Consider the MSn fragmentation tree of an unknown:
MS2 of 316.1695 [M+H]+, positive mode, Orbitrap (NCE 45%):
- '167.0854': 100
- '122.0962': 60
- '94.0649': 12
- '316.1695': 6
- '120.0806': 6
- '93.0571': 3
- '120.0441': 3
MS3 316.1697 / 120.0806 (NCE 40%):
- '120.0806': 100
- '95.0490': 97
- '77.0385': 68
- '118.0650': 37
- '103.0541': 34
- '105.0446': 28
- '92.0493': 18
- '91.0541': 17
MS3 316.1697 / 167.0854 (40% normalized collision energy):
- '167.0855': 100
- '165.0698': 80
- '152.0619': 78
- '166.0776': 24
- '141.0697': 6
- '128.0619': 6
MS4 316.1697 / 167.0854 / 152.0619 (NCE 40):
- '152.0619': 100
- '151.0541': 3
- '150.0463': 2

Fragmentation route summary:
C22H22NO+, minus C14H12O gives C8H10N+
C22H22NO+, minus C9H11NO gives C13H11+, minus CH3 gives C12H8+
{"formula": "C22H21NO", "name": "2-[1,1'-biphenyl]-4-yl-N-ethyl-N-phenylacetamide", "smiles": "CCN(C(=O)Cc1ccc(-c2ccccc2)cc1)c1ccccc1"}
